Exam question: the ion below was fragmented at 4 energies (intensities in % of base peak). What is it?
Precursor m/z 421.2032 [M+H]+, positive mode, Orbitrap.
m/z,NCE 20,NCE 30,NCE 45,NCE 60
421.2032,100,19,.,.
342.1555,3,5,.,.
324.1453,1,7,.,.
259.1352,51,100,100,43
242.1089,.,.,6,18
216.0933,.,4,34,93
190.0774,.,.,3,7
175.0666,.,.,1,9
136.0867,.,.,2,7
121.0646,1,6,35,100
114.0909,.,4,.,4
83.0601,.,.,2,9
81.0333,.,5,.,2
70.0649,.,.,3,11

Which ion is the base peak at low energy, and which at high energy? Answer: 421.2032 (C24H26FN4O2+) and 121.0646 (C8H9O+), respectively.
Fragments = 259.1352 C14H16FN4+; 242.1089 C14H13FN3+; 216.0933 C12H11FN3+; 121.0646 C8H9O+; 70.0649 C4H8N+
Formula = C24H25FN4O2
Smiles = COc1ccc(CCC(=O)N2CCN(c3ccc(-c4ccc(F)cc4)nn3)CC2)cc1
